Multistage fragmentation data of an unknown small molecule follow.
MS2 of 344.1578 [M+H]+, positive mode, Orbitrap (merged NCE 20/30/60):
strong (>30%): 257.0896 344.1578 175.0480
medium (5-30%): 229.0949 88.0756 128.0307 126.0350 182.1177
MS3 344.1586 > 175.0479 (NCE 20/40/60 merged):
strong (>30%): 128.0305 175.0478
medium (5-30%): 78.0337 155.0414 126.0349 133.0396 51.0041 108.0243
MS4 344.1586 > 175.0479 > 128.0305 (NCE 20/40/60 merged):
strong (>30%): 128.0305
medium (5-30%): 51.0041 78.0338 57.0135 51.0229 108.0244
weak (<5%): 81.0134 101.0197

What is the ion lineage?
C16H21F3N3O2+ -(C9H15NO2)-> C7H6F3N2+ -(CH2FN)-> C6H4F2N+
1. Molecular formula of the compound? C16H20F3N3O2
2. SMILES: O=C(C1CCN(c2ncccc2C(F)(F)F)CC1)N1CCOCC1
